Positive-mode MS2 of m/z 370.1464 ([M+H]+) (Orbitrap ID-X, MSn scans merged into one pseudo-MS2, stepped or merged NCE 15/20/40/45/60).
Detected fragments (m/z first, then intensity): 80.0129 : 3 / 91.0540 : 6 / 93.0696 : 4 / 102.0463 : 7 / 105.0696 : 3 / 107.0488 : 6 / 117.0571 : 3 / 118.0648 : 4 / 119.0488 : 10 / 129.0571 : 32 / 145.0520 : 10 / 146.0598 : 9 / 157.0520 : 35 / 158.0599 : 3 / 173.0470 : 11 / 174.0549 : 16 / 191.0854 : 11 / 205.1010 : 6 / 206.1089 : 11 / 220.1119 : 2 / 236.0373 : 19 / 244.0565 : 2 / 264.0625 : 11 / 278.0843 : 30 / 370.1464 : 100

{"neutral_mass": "369.1399", "formula": "C21H23NO3S", "fragments": "278.0843 C14H16NO3S+; 236.0373 C11H10NO3S+; 206.1089 C16H14+; 191.0854 C15H11+; 107.0488 C7H7O+", "smiles": "CCCN1CC(c2ccc(S(C)(=O)=O)cc2)=C(c2ccc(C)cc2)C1=O", "name": "Imrecoxib"}
